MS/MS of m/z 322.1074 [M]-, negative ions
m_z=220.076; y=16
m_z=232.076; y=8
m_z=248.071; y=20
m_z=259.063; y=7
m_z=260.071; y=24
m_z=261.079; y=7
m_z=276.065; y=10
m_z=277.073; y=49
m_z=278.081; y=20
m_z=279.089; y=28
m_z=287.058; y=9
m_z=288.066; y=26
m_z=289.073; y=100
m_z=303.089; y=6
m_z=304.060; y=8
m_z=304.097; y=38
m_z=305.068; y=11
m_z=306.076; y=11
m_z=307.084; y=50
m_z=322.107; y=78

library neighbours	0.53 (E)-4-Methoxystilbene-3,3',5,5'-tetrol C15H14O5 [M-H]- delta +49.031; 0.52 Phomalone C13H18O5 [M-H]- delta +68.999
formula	C19H16NO4+
fragments	307.084 C18H13NO4-, 289.073 C18H11NO3-, 277.073 C17H11NO3-
smiles	C1C[n+]2cc3c4c(ccc3cc2-c2cc(OC)c(O)cc21)OCO4
name	Groenlandicine
instrument	Orbitrap ID-X, MSn scans merged into one pseudo-MS2
collision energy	NCE 20/30/40/60 merged
